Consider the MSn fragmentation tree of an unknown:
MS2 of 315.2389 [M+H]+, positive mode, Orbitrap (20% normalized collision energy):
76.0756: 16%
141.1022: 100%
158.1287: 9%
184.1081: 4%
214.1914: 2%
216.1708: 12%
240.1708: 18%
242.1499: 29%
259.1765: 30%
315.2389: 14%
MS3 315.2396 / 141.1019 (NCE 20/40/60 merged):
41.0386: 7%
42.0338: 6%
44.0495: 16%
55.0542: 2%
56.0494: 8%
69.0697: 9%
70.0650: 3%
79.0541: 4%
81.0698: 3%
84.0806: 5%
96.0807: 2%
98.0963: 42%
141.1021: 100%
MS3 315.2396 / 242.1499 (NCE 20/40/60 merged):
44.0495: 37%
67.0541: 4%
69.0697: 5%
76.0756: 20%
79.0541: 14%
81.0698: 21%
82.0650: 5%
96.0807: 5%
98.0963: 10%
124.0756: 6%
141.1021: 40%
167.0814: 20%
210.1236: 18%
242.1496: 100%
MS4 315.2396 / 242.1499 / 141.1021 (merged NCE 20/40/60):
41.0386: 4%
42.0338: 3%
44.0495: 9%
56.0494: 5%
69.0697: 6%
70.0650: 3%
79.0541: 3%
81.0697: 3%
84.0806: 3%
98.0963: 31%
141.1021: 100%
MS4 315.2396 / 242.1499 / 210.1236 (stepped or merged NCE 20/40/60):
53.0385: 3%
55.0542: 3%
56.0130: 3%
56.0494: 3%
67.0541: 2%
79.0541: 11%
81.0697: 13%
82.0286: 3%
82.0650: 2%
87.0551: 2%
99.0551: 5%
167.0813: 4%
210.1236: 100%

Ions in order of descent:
C15H31N4O3+, minus C8H18N2O2 gives C7H13N2O+
C15H31N4O3+, minus C4H11N gives C11H20N3O3+, minus C4H7NO2 gives C7H13N2O+
C15H31N4O3+, minus C4H11N gives C11H20N3O3+, minus CH4O gives C10H16N3O2+
Provide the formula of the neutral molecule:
C15H30N4O3
Identify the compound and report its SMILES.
O(C)CCNC(=O)NCC1CCN(C(=O)NC(C)(C)C)CC1
